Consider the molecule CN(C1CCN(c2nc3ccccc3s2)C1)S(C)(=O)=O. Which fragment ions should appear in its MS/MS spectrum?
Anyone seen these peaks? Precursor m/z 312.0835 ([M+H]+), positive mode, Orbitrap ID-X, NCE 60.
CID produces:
strong: 70.0648, 136.0213, 163.0323, 164.0401 | medium: 68.0492, 135.0135, 175.0324, 177.0480, 186.0371, 187.0323, 203.0639, 218.0749
